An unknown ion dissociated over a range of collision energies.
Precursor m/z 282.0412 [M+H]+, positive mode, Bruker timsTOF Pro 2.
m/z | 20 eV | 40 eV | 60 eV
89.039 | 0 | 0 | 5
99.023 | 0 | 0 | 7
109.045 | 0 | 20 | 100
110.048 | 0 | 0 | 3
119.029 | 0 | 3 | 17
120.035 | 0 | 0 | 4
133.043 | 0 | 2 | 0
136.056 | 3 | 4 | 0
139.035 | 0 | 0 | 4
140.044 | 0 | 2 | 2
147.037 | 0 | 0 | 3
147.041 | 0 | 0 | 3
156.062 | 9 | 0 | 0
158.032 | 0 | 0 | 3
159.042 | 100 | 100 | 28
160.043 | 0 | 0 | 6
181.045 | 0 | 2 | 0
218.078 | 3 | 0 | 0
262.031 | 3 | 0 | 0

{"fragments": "159.042 C8H6F3+, 119.029 C8H4F+", "formula": "C10H10F3NO3S", "smiles": "FC(F)(F)c1cccc(CS(=O)(=O)CC(N)=O)c1"}
